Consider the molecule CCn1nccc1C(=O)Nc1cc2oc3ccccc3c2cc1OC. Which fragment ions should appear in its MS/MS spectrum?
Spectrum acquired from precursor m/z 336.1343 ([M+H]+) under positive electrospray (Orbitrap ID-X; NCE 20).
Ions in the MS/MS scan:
95.0238 9
113.0343 3
123.0551 7
290.0929 10
308.1033 10
336.1344 100
